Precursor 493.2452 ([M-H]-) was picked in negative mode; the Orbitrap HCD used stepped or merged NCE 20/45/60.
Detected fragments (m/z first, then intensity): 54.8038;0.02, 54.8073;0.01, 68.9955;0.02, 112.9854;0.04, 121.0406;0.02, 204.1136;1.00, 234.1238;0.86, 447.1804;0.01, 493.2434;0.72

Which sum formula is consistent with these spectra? C27H34N4O5
Q: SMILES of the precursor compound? C1(C(=O)c2ccc(OC)cc2)CCN(CC(=O)N(Cc2nc3c(c(=O)[nH]2)COCC3)CC2CC2)CC1
Name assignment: NVP-TNKS656
